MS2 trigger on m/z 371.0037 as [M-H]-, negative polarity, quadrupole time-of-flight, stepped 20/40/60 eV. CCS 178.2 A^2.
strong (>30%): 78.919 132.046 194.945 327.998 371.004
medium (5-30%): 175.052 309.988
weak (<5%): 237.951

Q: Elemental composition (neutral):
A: C17H13BrN2O3
Q: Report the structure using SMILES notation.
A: NC(=O)Cc1ccccc1NC(=O)c1cc2cccc(Br)c2o1
Q: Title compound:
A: 7-bromo-N-[2-(carbamoylmethyl)phenyl]-1-benzofuran-2-carboxamide
